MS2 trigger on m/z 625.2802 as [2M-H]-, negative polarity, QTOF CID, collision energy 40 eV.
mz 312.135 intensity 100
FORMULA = C17H19N3O3
PRECURSOR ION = C34H37N6O6-
FRAGMENTS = 312.135 C17H18N3O3-
SMILES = O=C(NCc1cc(=O)[nH]c2ccccc12)C12CNCC1COC2
